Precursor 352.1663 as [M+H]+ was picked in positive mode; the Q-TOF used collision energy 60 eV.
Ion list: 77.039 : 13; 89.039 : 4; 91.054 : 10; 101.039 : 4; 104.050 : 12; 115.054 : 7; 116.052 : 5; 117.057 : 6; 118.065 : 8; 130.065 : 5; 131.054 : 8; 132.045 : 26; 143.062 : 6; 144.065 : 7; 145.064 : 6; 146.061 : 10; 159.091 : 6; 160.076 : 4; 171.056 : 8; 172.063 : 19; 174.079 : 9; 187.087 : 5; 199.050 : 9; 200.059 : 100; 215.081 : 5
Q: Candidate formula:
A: C20H21N3O3
Q: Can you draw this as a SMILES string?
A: COCc1cccc(NC(=O)c2cn(C)nc2-c2ccccc2OC)c1
